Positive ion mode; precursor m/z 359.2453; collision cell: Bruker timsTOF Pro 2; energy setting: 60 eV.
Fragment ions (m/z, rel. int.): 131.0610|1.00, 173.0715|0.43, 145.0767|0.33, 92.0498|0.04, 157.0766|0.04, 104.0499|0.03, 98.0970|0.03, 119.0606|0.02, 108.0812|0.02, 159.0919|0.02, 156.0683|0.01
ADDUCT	[M+H]+
FORMULA	C20H30N4O2
PRECURSOR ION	C20H31N4O2+
RDBE	8
SMILES	CC(C)(CNC(=O)CCc1nc2ccccc2[nH]1)N1CC(C)OC(C)C1
